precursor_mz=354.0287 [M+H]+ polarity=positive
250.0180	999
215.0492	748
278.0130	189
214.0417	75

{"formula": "C16H13Cl2NO4", "class": "Benzenoids > Benzene and substituted derivatives > Halobenzenes", "smiles": "O=C(O)COC(=O)Cc1ccccc1Nc1c(Cl)cccc1Cl", "name": "Aceclofenac", "instrument": "Orbitrap ID-X", "collision_energy": "NCE 20"}
